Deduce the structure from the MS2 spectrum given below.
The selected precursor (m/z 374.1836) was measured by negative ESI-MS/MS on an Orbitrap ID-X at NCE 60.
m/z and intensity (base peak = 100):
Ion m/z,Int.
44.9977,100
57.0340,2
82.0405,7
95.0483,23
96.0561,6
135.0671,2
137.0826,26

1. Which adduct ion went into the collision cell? [M+HCOO]-
2. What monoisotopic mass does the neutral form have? 329.1852
3. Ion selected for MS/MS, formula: C18H24N5O4-
4. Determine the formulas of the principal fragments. 137.0826 C6H9N4-, 95.0483 C4H5N3-, 82.0405 C3H4N3-
5. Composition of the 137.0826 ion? C6H9N4-
6. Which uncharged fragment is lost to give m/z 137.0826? C12H15NO4
7. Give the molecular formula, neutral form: C17H23N5O2
8. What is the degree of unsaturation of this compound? 9
9. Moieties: alcohol, urea, benzene ring
10. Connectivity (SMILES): Cc1nc2n(n1)CCN(C(=O)NCc1ccc(C(C)(C)O)cc1)C2
